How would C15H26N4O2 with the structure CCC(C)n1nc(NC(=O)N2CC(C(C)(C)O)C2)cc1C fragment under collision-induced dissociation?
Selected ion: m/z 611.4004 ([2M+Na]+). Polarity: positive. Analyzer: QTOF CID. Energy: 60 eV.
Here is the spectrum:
Product m/z  Relative (%)
138.090      13
202.096      13
317.195      100
CCS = 256.1
